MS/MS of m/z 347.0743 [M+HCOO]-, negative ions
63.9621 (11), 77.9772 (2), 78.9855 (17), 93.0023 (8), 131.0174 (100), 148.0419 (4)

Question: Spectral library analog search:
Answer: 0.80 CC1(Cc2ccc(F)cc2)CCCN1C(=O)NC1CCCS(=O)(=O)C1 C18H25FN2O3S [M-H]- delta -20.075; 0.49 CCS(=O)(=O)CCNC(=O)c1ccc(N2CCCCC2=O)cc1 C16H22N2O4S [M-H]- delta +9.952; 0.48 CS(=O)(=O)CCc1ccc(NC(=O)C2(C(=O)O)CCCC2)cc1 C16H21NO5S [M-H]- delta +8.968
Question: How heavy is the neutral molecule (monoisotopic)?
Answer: 302.0759
Question: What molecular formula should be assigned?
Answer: C12H18N2O3S2
Question: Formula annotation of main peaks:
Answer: 131.0174 C5H7O2S-, 93.0023 C2H5O2S-, 78.9855 CH3O2S-, 63.9621 O2S-
Question: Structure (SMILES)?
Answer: O=C(NCCc1cccs1)NC1CCCS(=O)(=O)C1
Question: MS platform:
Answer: Bruker timsTOF Pro 2
Question: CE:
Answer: 40 eV
Question: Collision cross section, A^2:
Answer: 183.4
